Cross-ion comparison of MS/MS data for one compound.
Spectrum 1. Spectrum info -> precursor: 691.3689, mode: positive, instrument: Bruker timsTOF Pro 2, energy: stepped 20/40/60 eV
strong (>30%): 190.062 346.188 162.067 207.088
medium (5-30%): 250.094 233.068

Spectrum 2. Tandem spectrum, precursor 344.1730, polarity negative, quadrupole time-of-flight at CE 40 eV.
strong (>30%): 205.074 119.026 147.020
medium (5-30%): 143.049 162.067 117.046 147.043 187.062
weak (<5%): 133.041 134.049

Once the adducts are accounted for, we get 345.1808 from 691.3689 as [2M+H]+, 345.1803 from 344.1730 as [M-H]-.
Q: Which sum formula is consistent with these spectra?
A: C17H23N5O3
Q: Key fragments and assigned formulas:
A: from the [M-H]- precursor, 205.074 C9H9N4O2-, 187.062 C9H7N4O-, 162.067 C8H8N3O-, 119.026 C6H3N2O-, 117.046 C7H5N2-
Q: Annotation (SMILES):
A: C1CCC(C)C(NC(=O)NC(=O)Cn2nc(C)c(C)c(C#N)c2=O)C1
